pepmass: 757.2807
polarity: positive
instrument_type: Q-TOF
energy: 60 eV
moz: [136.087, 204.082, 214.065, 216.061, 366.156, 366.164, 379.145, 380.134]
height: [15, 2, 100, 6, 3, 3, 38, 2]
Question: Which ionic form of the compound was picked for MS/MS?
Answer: [2M+H]+
Question: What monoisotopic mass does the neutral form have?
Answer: 378.1362
Question: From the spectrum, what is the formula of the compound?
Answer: C17H22N4O4S
Question: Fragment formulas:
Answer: 136.087 C7H10N3+
Question: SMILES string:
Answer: Cn1ncc2c1CCN(S(C)(=O)=O)C2C(=O)NCCc1cccc(O)c1
